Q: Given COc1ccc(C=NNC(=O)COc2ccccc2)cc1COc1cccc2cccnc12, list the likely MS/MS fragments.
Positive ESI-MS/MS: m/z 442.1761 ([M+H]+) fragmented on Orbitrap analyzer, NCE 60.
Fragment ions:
peak	mass/charge	INTENSITY	Annotation
1	79.0538	27	C6H7+
2	91.0539	27	C7H7+
3	93.0569	29
4	95.0487	15	C6H7O+
5	107.0487	100	C7H7O+
6	116.0491	28	C8H6N+
7	118.0647	17	C8H8N+
8	146.0596	17	C9H8NO+
9	163.0862	14	C9H11N2O+
10	175.0863	22	C10H11N2O+
11	195.0801	18
12	210.0911	18
